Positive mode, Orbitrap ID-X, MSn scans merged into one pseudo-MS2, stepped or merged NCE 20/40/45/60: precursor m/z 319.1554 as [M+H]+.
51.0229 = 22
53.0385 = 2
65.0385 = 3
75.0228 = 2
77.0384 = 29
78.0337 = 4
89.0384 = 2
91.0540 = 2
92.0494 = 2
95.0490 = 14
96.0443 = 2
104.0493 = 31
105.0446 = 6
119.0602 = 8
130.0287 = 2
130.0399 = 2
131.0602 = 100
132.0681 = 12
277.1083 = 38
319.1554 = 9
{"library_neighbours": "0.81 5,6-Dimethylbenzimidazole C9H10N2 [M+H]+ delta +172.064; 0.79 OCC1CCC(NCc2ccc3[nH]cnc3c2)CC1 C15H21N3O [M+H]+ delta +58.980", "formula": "C19H18N4O", "fragments": "277.1083 C16H13N4O+, 131.0602 C8H7N2+, 104.0493 C7H6N+", "smiles": "CC(C)n1cnc2cc(CNC(=O)c3ccc(C#N)cc3)ccc21", "name": "4-CYANO-N-{[1-(PROPAN-2-YL)-1H-1,3-BENZODIAZOL-5-YL]METHYL}BENZAMIDE"}
